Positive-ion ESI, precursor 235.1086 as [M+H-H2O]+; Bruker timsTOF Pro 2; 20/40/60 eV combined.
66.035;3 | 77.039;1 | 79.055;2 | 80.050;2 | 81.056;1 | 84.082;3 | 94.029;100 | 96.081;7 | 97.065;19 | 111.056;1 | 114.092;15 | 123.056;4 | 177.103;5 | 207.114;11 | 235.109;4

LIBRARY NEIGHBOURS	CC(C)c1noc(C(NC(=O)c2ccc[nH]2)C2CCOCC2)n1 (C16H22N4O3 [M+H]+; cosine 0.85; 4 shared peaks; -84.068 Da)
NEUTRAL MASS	252.1110
CANDIDATE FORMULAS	C10H21O5P (-3.1 ppm), C12H16N2O4 (+3.5 ppm), C10H13FN6O (-6.3 ppm), C7H17ClN6O2 (+6.9 ppm); 15 CHNOPSFCl formulas within 10 ppm
FORMULA	C12H16N2O4
FRAGMENTS	207.114 C11H15N2O2+; 177.103 C10H13N2O+; 123.056 C6H7N2O+; 114.092 C6H12NO+; 97.065 C6H9O+; 96.081 C6H10N+; 94.029 C5H4NO+; 66.035 C4H4N+
SMILES	O=C(NCC1(C(=O)O)CCOCC1)c1ccc[nH]1
NAME	4-{[(1H-pyrrol-2-yl)formamido]methyl}oxane-4-carboxylic acid
